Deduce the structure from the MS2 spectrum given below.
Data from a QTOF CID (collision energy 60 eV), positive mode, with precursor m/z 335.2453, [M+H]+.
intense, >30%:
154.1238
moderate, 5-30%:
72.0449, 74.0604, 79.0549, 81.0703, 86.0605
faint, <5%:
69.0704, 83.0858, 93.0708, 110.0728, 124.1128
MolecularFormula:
C18H30N4O2
Known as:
N-(3-tert-butyl-1-methyl-1H-pyrazol-5-yl)-2-(octahydro-2H-1,4-benzoxazin-4-yl)acetamide
Top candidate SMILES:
Cn1nc(C(C)(C)C)cc1NC(=O)CN1CCOC2CCCCC21
